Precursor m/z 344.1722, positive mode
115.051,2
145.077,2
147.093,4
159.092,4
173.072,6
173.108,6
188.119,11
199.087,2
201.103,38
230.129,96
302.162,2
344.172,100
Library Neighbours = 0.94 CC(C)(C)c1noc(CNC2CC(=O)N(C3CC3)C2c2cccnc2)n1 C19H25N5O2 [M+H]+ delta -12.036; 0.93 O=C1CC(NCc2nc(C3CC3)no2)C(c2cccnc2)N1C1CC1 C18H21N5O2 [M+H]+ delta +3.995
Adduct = [M+H]+
Formula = C17H21N5O3
Fragments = 230.129 C13H16N3O+, 201.103 C12H13N2O+, 188.119 C11H14N3+
Groups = lactam, methoxy, secondary amine, pyridine
Smiles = COCc1noc(CNC2CC(=O)N(C3CC3)C2c2cccnc2)n1
Instrument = Bruker timsTOF Pro 2
Collision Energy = 20 eV
Ccs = 177.7
